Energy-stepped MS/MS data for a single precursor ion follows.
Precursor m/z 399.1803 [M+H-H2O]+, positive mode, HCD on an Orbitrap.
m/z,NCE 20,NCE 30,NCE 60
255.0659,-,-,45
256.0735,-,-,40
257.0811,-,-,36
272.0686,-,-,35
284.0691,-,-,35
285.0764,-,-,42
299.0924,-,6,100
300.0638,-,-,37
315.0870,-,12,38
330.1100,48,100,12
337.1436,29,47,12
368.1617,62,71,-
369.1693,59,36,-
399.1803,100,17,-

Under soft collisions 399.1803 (C23H27O6+) leads; under hard collisions 299.0924 (C17H15O5+) leads.
- Fragmentation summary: 369.1693 C22H25O5+; 368.1617 C22H24O5+; 337.1436 C21H21O4+; 330.1100 C18H18O6+; 315.0870 C17H15O6+; 300.0638 C16H12O6+; 299.0924 C17H15O5+; 285.0764 C16H13O5+
- What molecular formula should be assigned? C23H28O7
- Assigned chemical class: Phenylpropanoids and polyketides > Tannins > Hydrolyzable tannins
- Annotation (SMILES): c12c(cc3c(c1OC)OCO3)CC(C)C(C)(O)Cc1cc(OC)c(OC)c(OC)c1-2
- Best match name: Schisandrol B
